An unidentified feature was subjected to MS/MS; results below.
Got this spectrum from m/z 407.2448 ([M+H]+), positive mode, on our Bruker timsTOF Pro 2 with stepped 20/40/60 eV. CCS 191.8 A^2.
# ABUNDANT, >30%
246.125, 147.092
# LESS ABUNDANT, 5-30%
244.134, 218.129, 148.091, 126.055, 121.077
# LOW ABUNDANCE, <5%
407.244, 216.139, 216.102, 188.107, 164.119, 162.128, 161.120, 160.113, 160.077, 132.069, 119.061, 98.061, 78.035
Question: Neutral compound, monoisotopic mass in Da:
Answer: 406.2369
Question: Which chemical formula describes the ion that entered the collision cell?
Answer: C24H31N4O2+
Question: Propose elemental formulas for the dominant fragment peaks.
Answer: 246.125 C13H16N3O2+, 244.134 C15H18NO2+, 218.129 C12H16N3O+, 160.077 C10H10NO+, 147.092 C9H11N2+, 126.055 C6H8NO2+, 121.077 C7H9N2+, 78.035 C5H4N+
Question: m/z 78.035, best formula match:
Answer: C5H4N+
Question: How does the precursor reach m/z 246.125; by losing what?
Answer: C11H15N
Question: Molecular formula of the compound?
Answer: C24H30N4O2
Question: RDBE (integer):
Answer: 12
Question: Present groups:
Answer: amide; aniline nitrogen; benzene ring; pyridine; piperazine
Question: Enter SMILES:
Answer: Cc1cc(C)c2c(c1)N(C(=O)CCC(=O)N1CCN(c3ccccn3)CC1)CCC2
Question: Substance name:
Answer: 1-(5,7-dimethyl-1,2,3,4-tetrahydroquinolin-1-yl)-4-[4-(pyridin-2-yl)piperazin-1-yl]butane-1,4-dione
